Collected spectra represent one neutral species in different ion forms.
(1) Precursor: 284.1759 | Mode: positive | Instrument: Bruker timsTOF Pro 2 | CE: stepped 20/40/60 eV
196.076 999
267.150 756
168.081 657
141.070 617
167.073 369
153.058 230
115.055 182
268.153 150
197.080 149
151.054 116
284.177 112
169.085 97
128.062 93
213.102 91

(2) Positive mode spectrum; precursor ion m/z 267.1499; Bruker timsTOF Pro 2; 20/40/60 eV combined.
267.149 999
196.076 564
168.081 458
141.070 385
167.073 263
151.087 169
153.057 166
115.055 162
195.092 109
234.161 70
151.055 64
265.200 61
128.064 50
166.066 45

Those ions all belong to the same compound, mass 283.1686 from 284.1759 as [M+H]+; 283.1692 from 267.1499 as [M+H-NH3]+.
Q: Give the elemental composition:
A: C17H21N3O
Q: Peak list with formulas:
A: from the [M+H-NH3]+ precursor, 196.076 C13H10NO+, 195.092 C13H11N2+, 168.081 C12H10N+, 167.073 C12H9N+, 153.057 C11H7N+
Q: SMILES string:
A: Cc1nc(-c2ccccc2)ccc1C(=O)NC(C)(C)CN
